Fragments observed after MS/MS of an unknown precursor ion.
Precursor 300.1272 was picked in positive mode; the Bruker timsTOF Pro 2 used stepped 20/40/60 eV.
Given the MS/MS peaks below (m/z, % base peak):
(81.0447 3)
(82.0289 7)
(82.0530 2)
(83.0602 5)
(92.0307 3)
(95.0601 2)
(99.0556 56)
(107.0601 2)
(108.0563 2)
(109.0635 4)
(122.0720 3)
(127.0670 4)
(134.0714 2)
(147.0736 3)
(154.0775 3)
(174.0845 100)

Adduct [M+H]+ -> M = 300.1272 - 1.0073 = 299.1199 Da
Elemental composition C12H15F2N5O2 (+1.8 ppm, RDBE 7), picked from 27 formulas within 10 ppm.
Assign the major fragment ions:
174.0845 C7H10F2N3+, loss of C5H6N2O2
99.0556 C4H7N2O+, loss of C8H9F2N3O
83.0602 C4H7N2+, loss of C8H9F2N3O2
82.0289 C4H4NO+, loss of C8H12F2N4O
Bond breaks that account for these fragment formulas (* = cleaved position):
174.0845 *C(C)Nc1cnn(CC(F)F)c1
99.0556 *Nc1cc(C)no1
83.0602 *Cn1cc(*)cn1
82.0289 *c1cc(C)no1
The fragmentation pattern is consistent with Cc1cc(NC(=O)C(C)Nc2cnn(CC(F)F)c2)on1, formula C12H15F2N5O2.
